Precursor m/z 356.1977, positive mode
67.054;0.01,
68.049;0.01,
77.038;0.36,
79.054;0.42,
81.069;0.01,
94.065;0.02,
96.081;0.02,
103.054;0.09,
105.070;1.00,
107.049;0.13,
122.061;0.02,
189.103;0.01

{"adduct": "[M+H]+", "formula": "C20H25N3O3", "diagnostic_ions": "77.038 = phenyl", "groups": "amide; alcohol; benzene ring", "name": "N-{[(1R,2R,4S)-4-(3-cyclopropyl-1,2,4-oxadiazol-5-yl)-2-hydroxycyclopentyl]methyl}-2-(2-methylphenyl)acetamide", "smiles": "Cc1ccccc1CC(=O)NCC1CC(c2nc(C3CC3)no2)CC1O", "instrument": "Bruker timsTOF Pro 2", "collision_energy": "60 eV", "ccs": "188.9"}
